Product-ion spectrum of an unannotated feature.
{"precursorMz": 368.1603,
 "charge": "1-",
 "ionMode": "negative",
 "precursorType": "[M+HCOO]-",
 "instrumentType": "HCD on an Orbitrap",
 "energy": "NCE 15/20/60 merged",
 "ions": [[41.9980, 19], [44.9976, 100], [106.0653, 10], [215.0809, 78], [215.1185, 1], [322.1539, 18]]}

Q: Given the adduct [M+HCOO]-, what is the neutral mass? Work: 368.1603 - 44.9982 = 323.1621 Da.
Formula: C19H21N3O2, -4.0 ppm, RDBE 11 (one of 17 candidates at 5 ppm).
Annotated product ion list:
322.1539 C19H20N3O2-, loss of formic acid from the adduct (CH2O2)
215.0809 C12H11N2O2-, loss of C8H11NO2
106.0653 C7H8N-, loss of C13H14N2O4
41.9980 CNO-, loss of C19H22N2O3; cyanate
Structural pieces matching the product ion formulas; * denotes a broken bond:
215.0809 *C(=O)NCC(O)c1ccc2c(ccn2C)c1
106.0653 *Nc1ccccc1C
Verdict: Cc1ccccc1NC(=O)NCC(O)c1ccc2c(ccn2C)c1 (formula C19H21N3O2).
